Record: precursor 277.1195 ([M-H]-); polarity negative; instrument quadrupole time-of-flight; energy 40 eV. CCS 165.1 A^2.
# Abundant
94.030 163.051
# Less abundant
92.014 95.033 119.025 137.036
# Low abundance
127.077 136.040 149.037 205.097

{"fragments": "205.097 C11H13N2O2-; 163.051 C8H7N2O2-; 137.036 C6H5N2O2-; 127.077 C7H11O2-; 119.025 C6H3N2O-; 94.030 C5H4NO-; 92.014 C5H2NO-", "formula": "C14H18N2O4", "groups": "ester, amide, pyridine, piperidine", "smiles": "CCOC(=O)C1CCCN(C(=O)c2cccnc2O)C1"}
